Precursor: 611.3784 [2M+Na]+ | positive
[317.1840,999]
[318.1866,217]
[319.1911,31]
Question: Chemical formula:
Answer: C16H26N2O3
Question: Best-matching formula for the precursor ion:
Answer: C32H52N4NaO6+
Question: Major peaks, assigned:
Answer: 317.1840 C16H26N2NaO3+
Question: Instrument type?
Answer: Bruker timsTOF Pro 2
Question: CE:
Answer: 60 eV
Question: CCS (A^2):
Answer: 255.1
